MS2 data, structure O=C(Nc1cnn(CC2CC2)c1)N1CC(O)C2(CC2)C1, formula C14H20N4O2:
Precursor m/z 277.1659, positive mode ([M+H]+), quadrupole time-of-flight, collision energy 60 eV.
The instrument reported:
s [> 30 %]: 68.049 [C4H6N+] 77.038 [C6H5+] 79.054 [C6H7+] 80.050 [C5H6N+] 94.065 [C6H8N+] 96.081 [C6H10N+] 110.035 [C4H4N3O+] | m [5–30 %]: 67.055 [C5H7+] 82.039 [C3H4N3+] 93.058 [C6H7N+] 95.024 [C4H3N2O+] 122.036 [C5H4N3O+] | w [≤ 5 %]: 65.037 [C5H5+] 67.028 [C3H3N2+] 68.012 [C3H2NO+] 69.068 [C5H9+] 78.034 [C5H4N+] 82.028 [C4H4NO+] 92.050 [C6H6N+] 93.053
CCS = 174.3
